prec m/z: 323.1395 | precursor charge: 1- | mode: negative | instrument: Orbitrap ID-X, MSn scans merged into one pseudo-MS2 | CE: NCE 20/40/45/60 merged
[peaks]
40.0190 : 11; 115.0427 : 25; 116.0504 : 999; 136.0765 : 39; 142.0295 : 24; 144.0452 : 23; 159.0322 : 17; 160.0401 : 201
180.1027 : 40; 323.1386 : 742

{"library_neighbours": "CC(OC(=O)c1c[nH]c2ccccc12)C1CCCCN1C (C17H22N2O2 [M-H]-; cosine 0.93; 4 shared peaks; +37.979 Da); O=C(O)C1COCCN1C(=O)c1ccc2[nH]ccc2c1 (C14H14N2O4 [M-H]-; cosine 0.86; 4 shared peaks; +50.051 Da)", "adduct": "[M-H]-", "neutral_mass": "324.1474", "formula": "C19H20N2O3", "fragments": "180.1027 C10H14NO2-, 160.0401 C9H6NO2-, 116.0504 C8H6N-", "groups": "ester, ketone, tertiary amine, benzene ring, indole, piperidine", "smiles": "O=C(OC1CC2CC3CC(C1)N2CC3=O)c1c[nH]c2ccccc12", "name": "dolasetron"}
